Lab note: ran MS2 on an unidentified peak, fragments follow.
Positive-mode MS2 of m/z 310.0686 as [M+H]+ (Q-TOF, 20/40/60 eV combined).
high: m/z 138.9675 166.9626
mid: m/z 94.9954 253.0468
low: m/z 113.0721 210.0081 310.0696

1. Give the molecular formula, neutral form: C13H15N3O2S2
2. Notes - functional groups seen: amide, urea, piperazine, thiophene
3. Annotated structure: CNC(=O)N1CCN(C(=O)c2cc3sccc3s2)CC1
